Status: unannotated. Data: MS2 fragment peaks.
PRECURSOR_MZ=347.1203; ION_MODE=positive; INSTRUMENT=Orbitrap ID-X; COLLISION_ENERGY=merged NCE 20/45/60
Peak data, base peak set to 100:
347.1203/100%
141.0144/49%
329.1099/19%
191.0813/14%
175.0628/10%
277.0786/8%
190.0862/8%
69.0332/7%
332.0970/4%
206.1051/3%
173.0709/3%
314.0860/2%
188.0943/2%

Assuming [M+H]+, what neutral mass results? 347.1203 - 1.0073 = 346.1130 Da.
Of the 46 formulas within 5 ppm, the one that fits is C18H16F2N2O3 (+0.4 ppm, RDBE 11).
Fragment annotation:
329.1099 C18H15F2N2O2+, loss of water (H2O)
277.0786 C14H11F2N2O2+, loss of C4H6O
191.0813 C10H11N2O2+, loss of C8H6F2O
175.0628 C10H9NO2+, loss of C8H8F2NO
141.0144 C7H3F2O+, loss of C11H14N2O2
Answer: 2,6-difluoro-N-[4-methoxy-3-(2-oxopyrrolidin-1-yl)phenyl]benzamide; C18H16F2N2O3; COc1ccc(NC(=O)c2c(F)cccc2F)cc1N1CCCC1=O
Be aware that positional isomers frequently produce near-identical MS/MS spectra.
